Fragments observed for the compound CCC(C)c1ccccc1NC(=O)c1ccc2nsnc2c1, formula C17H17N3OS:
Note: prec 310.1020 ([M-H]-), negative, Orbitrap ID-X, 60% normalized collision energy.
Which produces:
{"mz_values": [56.9799, 57.9751, 107.9907, 108.9859, 135.0015, 153.0119],
 "intensity_values": [8, 8, 19, 36, 70, 100],
 "assignment": ["", "", "", "", "C6H3N2S-", ""]}
